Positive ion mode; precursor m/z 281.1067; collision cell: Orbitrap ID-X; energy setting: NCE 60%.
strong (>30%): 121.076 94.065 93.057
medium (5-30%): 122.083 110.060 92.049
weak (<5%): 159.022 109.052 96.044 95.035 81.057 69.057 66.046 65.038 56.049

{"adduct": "[M+H]+", "formula": "C12H16N4O2S", "groups": "sulfonamide, pyridine, pyrazole", "smiles": "CCn1cc(S(=O)(=O)N(C)c2cccc(C)n2)cn1"}
